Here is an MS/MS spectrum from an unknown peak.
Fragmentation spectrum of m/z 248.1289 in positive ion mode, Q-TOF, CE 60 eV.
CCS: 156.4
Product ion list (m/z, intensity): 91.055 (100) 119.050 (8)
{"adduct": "[M+H]+", "formula": "C14H17NO3", "smiles": "Cc1ccc(C(=O)NC2CCC(C(=O)O)C2)cc1"}
